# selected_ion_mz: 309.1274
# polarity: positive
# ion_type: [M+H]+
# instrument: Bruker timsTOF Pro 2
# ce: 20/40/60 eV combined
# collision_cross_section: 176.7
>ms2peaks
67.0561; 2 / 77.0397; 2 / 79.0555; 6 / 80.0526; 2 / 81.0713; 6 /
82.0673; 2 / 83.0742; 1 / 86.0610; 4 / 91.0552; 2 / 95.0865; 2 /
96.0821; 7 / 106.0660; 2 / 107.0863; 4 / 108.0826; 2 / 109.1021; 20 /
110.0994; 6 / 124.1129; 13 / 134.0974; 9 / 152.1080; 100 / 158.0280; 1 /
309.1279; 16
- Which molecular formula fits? C15H20N2O3S
- Proposed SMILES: COC(=O)c1csc(NC(=O)N2CCCC2C2CCC2)c1
